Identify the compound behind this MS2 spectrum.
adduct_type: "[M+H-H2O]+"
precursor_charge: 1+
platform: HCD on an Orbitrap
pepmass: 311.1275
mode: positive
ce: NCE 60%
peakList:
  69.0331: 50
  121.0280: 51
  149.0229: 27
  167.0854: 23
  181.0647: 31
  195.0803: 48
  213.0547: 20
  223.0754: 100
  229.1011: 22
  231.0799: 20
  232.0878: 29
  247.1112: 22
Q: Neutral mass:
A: 328.1311
Q: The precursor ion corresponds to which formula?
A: C19H19O4+
Q: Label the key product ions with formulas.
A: 247.1112 C18H15O+, 232.0878 C17H12O+, 223.0754 C15H11O2+, 195.0803 C14H11O+, 181.0647 C13H9O+, 149.0229 C8H5O3+, 121.0280 C7H5O2+, 69.0331 C4H5O+
Q: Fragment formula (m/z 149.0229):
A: C8H5O3+
Q: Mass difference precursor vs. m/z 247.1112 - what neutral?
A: CH4O3
Q: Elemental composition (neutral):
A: C19H20O5
Q: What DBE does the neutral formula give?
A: 10
Q: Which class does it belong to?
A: Benzenoids > Tetralins
Q: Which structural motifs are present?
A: ketone, phenol, alcohol, benzene ring
Q: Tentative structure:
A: CC1CC(=O)C2=C(CCC3(O)C2C(=O)c2cccc(O)c2C3O)C1
Q: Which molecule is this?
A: Panglimycin C
